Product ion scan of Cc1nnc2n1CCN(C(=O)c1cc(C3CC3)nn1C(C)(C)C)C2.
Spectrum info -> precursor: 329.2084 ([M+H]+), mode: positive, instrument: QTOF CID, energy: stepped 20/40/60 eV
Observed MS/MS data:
mass/charge:
77.0388 96.0559 135.0556 138.0901 139.0982 191.1184 273.1465 329.2093
rel. int.:
18 8 70 2 66 2 100 70
label:
- [C4H6N3+] [C7H7N2O+] - [C6H11N4+] [C11H15N2O+] [C13H17N6O+] [C17H25N6O+]
Ion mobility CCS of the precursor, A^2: 186.1
